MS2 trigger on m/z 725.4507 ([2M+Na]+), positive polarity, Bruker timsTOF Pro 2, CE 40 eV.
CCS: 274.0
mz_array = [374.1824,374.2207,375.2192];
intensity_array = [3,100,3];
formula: C22H29N3O
precursor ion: C44H58N6NaO2+
fragments: 374.2207 C22H29N3NaO+
